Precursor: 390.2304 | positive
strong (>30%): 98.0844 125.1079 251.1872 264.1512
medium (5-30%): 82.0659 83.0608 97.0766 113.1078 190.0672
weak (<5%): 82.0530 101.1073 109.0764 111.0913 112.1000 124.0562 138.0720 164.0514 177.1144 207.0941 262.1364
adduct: [M+H]+
neutral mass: 389.2216
formula: C23H27N5O
fragments: 82.0659 C5H8N+
instrument: Bruker timsTOF Pro 2
collision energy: 40 eV
ccs: 201.1
